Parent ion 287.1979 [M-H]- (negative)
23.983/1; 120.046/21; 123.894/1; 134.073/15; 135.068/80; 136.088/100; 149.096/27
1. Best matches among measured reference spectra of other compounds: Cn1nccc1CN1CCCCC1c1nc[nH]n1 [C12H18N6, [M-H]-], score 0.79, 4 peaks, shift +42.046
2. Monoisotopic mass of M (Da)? 288.2062
3. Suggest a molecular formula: C15H24N6
4. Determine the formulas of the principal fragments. 149.096 C8H11N3-, 136.088 C7H10N3-, 135.068 C6H7N4-, 134.073 C7H8N3-
5. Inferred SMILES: C1CCC(c2n[nH]c(C(C)C)n2)N(Cc2cncn2C)C1
6. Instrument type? Bruker timsTOF Pro 2
7. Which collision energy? 60 eV
8. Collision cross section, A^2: 173.7
